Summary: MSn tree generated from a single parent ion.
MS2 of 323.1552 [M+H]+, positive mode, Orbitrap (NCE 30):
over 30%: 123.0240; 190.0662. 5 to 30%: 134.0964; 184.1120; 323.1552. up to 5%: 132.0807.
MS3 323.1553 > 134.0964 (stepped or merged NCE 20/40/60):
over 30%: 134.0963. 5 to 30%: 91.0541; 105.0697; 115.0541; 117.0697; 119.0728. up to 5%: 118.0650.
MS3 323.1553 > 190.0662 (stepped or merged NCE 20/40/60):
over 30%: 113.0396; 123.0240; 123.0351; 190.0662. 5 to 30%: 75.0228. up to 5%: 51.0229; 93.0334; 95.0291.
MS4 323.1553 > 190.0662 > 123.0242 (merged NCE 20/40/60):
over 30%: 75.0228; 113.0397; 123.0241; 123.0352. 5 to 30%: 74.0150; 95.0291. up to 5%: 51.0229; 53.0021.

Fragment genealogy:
C20H20FN2O+ -(C11H8FNO)-> C9H12N+
C20H20FN2O+ -(C9H11N)-> C11H9FNO+ -(C4H5N)-> C7H4FO+
formula: C20H19FN2O
smiles: O=C(NCC#CCN1CCc2ccccc2C1)c1cccc(F)c1
